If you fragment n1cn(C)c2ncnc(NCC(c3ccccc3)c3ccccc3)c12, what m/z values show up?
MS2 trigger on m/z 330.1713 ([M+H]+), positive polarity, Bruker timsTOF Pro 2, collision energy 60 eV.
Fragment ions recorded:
ProductMz|int [%]|assignment
77.0385|35|C6H5+
103.0544|77|C8H7+
106.0402|7|
107.0479|11|
108.0555|7|
123.0669|5|
133.0513|24|C6H5N4+
135.0668|11|C6H7N4+
141.0703|9|
150.0778|14|C6H8N5+
152.0620|4|
153.0702|6|
162.0781|6|C7H8N5+
165.0705|100|C13H9+
178.0785|17|C14H10+
179.0854|12|C14H11+
CCS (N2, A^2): 177.6
